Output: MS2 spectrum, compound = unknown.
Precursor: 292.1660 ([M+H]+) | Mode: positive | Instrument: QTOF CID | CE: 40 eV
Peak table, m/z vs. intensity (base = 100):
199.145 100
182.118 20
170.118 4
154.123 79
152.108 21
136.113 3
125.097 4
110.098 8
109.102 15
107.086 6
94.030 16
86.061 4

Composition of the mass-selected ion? C15H22N3O3+. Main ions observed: 199.145 C10H19N2O2+; 182.118 C10H16NO2+; 154.123 C9H16NO+; 152.108 C9H14NO+; 94.030 C5H4NO+. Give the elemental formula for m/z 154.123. C9H16NO+. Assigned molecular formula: C15H21N3O3. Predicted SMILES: NC(=O)C1CCC(C2CCN(C(=O)c3ccc[nH]3)CC2)O1.
